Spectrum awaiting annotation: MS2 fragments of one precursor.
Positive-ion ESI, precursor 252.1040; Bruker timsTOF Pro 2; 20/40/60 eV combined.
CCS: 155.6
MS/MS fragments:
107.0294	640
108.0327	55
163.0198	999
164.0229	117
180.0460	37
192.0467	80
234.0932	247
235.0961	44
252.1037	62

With [M+H]+ as the ion type, we get M = 252.1040 - 1.0073 = 251.0967.
Mass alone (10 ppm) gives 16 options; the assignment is C13H14FNO3, error +3.8 ppm, RDBE 7.
Taking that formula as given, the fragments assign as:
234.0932 C13H13FNO2+, loss of water (H2O)
192.0467 C10H7FNO2+, loss of C3H8O
180.0460 C9H7FNO2+, loss of C4H8O
163.0198 C9H4FO2+, loss of C4H11NO
107.0294 C7H4F+, loss of C6H11NO3
Formula C13H14FNO3 - structure c1cc(F)c2oc(C(=O)NCC(C)CO)cc2c1.
Isomers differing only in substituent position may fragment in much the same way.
